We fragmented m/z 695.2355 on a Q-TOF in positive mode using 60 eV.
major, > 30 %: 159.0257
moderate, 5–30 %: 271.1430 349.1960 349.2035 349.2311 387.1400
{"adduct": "[2M+H]+", "neutral_mass": "347.1151", "formula": "C13H21N3O6S", "precursor_ion": "C26H43N6O12S2+", "rdbe": "5"}
